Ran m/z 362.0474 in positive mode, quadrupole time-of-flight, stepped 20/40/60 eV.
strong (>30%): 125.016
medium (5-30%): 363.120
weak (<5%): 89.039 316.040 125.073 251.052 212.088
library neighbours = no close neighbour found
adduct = [M+H]+
candidate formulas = C14H16ClNO6S (+4.0 ppm), C21H9F2NOS (+7.8 ppm), C12H22Cl2NO3PS (-9.4 ppm); 137 CHNOPSFCl formulas within 10 ppm
formula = C14H16ClNO6S
fragments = 125.016 C7H6Cl+, 89.039 C7H5+
diagnostic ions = 125.016 = chlorobenzyl
rdbe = 7
groups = carboxylic acid, ester, methoxy, sulfonamide, benzene ring, pyrrolidine, aryl chloride
smiles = COC(=O)c1ccc(S(=O)(=O)N2CCCC2(C)C(=O)O)cc1Cl
name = 1-[3-chloro-4-(methoxycarbonyl)benzenesulfonyl]-2-methylpyrrolidine-2-carboxylic acid
